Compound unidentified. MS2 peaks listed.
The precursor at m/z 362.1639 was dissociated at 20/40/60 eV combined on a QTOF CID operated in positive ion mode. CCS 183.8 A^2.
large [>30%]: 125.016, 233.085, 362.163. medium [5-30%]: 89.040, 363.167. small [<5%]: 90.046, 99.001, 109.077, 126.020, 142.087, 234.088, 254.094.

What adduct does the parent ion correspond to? [M+H]+
What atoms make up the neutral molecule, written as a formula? C19H24ClN3O2
What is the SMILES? Cc1nn(Cc2ccccc2Cl)c(C)c1CN(C)C(=O)C1CCCO1
